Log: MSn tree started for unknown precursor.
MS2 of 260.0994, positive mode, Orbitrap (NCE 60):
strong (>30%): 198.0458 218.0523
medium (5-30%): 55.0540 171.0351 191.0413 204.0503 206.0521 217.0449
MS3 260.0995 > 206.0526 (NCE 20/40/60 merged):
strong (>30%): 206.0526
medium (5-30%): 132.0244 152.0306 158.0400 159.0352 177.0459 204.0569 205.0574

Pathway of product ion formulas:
C14H12F2N3+ -(C4H6)-> C10H6F2N3+
{"adduct": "[M+H]+", "formula": "C14H11F2N3", "smiles": "N#Cc1cnc2c(F)cc(F)cc2c1N1CCCC1"}
